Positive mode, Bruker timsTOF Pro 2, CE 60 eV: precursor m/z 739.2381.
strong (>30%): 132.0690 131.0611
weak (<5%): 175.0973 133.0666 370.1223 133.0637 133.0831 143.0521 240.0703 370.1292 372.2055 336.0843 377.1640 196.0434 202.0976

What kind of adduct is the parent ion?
[2M+H]+
Calculate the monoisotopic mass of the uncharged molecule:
369.1147
Identify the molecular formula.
C19H19N3O3S
Precursor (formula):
C38H39N6O6S2+
Write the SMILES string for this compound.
CC(=O)N1c2ccc(S(=O)(=O)Nc3ccc4[nH]ccc4c3)cc2CC1C
